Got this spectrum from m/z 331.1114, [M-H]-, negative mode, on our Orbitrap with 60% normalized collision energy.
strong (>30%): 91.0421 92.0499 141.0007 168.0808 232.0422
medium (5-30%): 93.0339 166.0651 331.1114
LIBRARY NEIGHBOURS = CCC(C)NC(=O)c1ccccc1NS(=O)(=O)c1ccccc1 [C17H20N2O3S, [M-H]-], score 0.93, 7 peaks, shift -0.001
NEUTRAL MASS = 332.1195
CANDIDATE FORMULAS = C14H24ClF3OS (-0.5 ppm), C19H21ClO3 (+2.3 ppm), C17H20N2O3S (-2.4 ppm), C12H23F2O6P (-4.1 ppm), C14H22Cl2N4O (+4.8 ppm); 39 CHNOPSFCl formulas within 5 ppm
FORMULA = C17H20N2O3S
SMILES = s1cc(-c2ccc(OC)cc2)c(C(=O)OCC)c1N=CN(C)C
